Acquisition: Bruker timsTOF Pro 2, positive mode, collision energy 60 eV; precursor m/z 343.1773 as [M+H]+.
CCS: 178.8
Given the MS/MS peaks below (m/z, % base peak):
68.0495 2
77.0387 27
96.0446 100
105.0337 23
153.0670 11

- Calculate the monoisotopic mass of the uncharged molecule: 342.1692
- What's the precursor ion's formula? C18H23N4O3+
- Major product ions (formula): 153.0670 C7H9N2O2+; 105.0337 C7H5O+; 96.0446 C5H6NO+; 77.0387 C6H5+
- Determine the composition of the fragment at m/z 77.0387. C6H5+
- Which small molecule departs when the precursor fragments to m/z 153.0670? C11H14N2O
- Are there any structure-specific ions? 105.0337 = benzoyl, 77.0387 = phenyl
- What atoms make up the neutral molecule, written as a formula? C18H22N4O3
- Equivalents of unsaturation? 10
- What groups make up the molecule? amide, secondary amine, benzene ring, pyrrolidine, pyrimidine
- Assigned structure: Cn1cc(CN(C(=O)c2ccccc2)C2CCNC2)c(=O)n(C)c1=O
